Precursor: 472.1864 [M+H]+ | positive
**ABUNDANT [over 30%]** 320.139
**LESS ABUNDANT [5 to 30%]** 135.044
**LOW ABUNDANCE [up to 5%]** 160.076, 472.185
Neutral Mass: 471.1794
Candidate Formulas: C19H26F5N3O5 (-0.3 ppm), C27H25N3O5 (-0.6 ppm), C21H26N7O4P (+1.6 ppm), C20H31ClN5O4P (-2.3 ppm), C16H26F4N7O3P (+4.3 ppm); 120 CHNOPSFCl formulas within 5 ppm
Formula: C27H25N3O5
Groups: amide; imide; methoxy; benzene ring; pyrazole
Smiles: C(=O)(c1cccc(OC)c1)N(C(=O)c1cccc(OC)c1)c1c(C)n(C)n(-c2ccccc2)c1=O
Instrument: Orbitrap ID-X
Collision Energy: NCE 20%
